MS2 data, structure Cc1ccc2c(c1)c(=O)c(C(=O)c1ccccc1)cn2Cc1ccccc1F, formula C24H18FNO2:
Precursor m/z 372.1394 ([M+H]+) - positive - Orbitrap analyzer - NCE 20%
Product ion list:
{"mz": 105.0328, "int": 23} "C7H5O+"
{"mz": 109.0442, "int": 80} "C7H6F+"
{"mz": 372.1389, "int": 999} "C24H19FNO2+"
